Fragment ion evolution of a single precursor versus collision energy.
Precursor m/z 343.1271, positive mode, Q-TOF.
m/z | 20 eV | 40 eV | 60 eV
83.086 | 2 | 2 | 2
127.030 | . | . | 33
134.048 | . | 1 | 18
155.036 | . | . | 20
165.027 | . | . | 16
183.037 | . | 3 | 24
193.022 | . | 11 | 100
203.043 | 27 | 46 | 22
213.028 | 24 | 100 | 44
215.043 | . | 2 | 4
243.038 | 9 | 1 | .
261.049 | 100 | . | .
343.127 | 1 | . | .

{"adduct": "[M+H]+", "formula": "C16H17F3N2O3", "smiles": "O=C(COC1CCCCC1)Nc1cccc2oc(C(F)(F)F)nc12", "name": "2-(cyclohexyloxy)-N-[2-(trifluoromethyl)-1,3-benzoxazol-4-yl]acetamide"}
